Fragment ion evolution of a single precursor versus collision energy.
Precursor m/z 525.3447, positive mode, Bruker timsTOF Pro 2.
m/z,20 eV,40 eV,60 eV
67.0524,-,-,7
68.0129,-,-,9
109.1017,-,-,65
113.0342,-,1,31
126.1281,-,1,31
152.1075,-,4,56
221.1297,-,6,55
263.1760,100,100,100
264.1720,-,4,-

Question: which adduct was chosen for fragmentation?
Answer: [2M+H]+
Question: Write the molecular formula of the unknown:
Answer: C15H22N2O2
Question: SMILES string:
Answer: O=C(c1cc(C(C)C)no1)N1CC2CCCCC2C1
